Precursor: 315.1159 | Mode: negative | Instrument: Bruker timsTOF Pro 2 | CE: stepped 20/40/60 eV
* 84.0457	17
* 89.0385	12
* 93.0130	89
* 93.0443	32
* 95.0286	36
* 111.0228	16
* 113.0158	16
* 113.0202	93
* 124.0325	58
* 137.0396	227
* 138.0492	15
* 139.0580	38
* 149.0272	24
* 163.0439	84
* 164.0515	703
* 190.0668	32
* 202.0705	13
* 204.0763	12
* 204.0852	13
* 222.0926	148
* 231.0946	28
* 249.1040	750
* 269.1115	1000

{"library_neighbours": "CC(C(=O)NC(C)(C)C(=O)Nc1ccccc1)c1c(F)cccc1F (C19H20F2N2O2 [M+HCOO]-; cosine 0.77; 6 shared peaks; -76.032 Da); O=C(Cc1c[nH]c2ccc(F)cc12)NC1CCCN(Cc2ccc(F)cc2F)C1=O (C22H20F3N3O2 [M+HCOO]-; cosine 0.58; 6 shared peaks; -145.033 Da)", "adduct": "[M+HCOO]-", "formula": "C13H16F2N2O2", "neutral_losses": "CH2O2 (formic acid from the adduct) to 269.1115", "groups": "amide, alcohol, secondary amine, benzene ring, pyrrolidine, aryl fluoride", "smiles": "Fc1cc(F)ccc1C(C)NC(=O)C1CC(O)CN1"}
